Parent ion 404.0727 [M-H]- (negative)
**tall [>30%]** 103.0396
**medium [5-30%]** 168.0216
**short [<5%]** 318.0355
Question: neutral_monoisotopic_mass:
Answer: 405.0802
Question: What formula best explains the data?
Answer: C20H20ClNO4S
Question: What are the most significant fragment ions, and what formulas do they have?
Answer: 168.0216 C8H7ClNO-
Question: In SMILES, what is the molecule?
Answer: CC(C)(Oc1ccc(Cl)cc1)C(=O)NCC(O)c1ccc(-c2ccsc2)o1
Question: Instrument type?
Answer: Orbitrap ID-X
Question: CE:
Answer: NCE 15
